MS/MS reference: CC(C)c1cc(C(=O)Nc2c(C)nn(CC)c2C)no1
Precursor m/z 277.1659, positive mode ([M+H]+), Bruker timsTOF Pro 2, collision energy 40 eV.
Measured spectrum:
[69.0455,31] C3H5N2+
[83.0612,23]
[95.0607,73] C5H7N2+
[96.0683,27] C5H8N2+
[97.0762,24] C5H9N2+
[110.0716,35] C5H8N3+
[111.0785,20]
[121.0400,50] C6H5N2O+
[123.0434,24] C7H7O2+
[123.0922,23] C7H11N2+
[124.0884,97] C6H10N3+
[138.0666,655] C6H8N3O+
[138.1029,22] C7H12N3+
[139.1107,26]
[166.0979,999] C8H12N3O+
CCS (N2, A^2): 173.7
